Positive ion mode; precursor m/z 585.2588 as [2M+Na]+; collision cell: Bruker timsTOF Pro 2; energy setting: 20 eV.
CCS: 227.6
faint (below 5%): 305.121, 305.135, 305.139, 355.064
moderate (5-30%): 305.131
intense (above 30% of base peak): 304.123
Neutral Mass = 281.1351
Formula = C11H18F3N3O2
